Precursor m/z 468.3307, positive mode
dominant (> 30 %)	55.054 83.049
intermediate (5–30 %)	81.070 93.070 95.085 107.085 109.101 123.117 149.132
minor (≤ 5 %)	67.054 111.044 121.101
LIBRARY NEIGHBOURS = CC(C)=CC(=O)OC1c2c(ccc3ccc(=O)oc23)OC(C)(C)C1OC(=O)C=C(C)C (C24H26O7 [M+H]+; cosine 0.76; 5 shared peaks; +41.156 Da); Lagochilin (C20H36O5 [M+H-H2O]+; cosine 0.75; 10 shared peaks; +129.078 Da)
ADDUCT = [M+NH4]+
CANDIDATE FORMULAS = C15H35F5N10 (+0.5 ppm), C22H44ClFN4S (+2.1 ppm), C24H44F2O3S (-2.3 ppm), C26H42O6 (-2.8 ppm); 23 CHNOPSFCl formulas within 5 ppm
FORMULA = C26H42O6
FRAGMENTS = 149.132 C11H17+, 109.101 C8H13+, 95.085 C7H11+, 83.049 C5H7O+, 55.054 C4H7+
CLASS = Prenol lipids / Sesquiterpenoids
GROUPS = ester; alcohol; glycoside
SMILES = C=C1CCCC2(C)CCC(C(C)(C)OC3OC(C)C(O)C(O)C3OC(=O)C(C)=CC)CC12
INSTRUMENT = Orbitrap ID-X
COLLISION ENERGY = NCE 60
